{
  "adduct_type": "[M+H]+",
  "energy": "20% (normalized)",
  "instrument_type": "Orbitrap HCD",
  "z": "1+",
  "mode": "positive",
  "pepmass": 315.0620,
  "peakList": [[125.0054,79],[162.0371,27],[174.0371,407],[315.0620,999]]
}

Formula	C16H14N2OS2
Smiles	Cc1csc(C(=O)NCc2cccnc2-c2cccs2)c1
